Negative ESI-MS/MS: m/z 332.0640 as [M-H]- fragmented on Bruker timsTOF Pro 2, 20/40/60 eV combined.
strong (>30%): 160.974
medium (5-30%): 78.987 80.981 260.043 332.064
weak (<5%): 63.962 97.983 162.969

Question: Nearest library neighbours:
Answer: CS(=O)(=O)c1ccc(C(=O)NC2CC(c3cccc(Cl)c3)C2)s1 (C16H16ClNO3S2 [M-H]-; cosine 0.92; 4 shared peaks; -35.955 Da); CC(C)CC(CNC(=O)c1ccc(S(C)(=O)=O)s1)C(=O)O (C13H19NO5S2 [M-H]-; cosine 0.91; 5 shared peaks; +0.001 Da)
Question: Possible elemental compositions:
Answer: C13H19NO5S2 (+2.4 ppm), C19H12FN3S (-7.0 ppm), C8H15Cl2F2N7O (+8.9 ppm), C15H15ClF3NO2 (-9.2 ppm); 82 CHNOPSFCl formulas within 10 ppm
Question: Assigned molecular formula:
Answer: C13H19NO5S2
Question: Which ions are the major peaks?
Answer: 260.043 C10H14NO3S2-; 160.974 C5H5O2S2-; 80.981 C4HS-
Question: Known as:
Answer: 3-[1-(5-methanesulfonylthiophen-2-yl)-N-(2-methylpropyl)formamido]propanoic acid
Question: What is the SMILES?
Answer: CC(C)CN(CCC(=O)O)C(=O)c1ccc(S(C)(=O)=O)s1
